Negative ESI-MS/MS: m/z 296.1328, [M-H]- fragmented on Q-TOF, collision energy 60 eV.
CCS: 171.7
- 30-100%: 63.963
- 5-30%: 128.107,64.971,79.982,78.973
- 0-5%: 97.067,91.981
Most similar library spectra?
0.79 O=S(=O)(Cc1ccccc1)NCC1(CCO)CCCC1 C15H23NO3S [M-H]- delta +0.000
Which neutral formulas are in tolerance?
C13H17F2N5O (-0.1 ppm), C15H23NO3S (+0.7 ppm), C13H25F2NS2 (+1.4 ppm), C13H20FN5S (-7.6 ppm), C15H20FNO4 (+8.2 ppm); 22 CHNOPSFCl formulas within 10 ppm
Which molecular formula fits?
C15H23NO3S
Fragment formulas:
128.107 C7H14NO-, 79.982 H2NO2S-, 78.973 HNO2S-, 64.971 HO2S-, 63.963 O2S-
Write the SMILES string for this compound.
Cc1ccccc1CS(=O)(=O)NCC1(O)CCCCC1
